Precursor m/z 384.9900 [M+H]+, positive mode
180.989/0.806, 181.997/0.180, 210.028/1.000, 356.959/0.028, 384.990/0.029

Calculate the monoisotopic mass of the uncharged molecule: 383.9828
Empirical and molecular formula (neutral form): C15H13ClN2O2S3
Precursor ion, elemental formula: C15H14ClN2O2S3+
Peak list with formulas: 210.028 C9H10N2S2+; 181.997 C7H6N2S2+; 180.989 C7H5N2S2+
Groups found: aniline nitrogen; sulfonamide; thioether; benzene ring; thiazole; aryl chloride
Give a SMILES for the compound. c1ccc(Cl)c(S(=O)(=O)Nc2ccc3nc(SCC)sc3c2)c1
Best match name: 2-CHLORO-N-[2-(ETHYLSULFANYL)-1,3-BENZOTHIAZOL-6-YL]BENZENE-1-SULFONAMIDE
Instrument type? Orbitrap ID-X
Collision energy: NCE 45
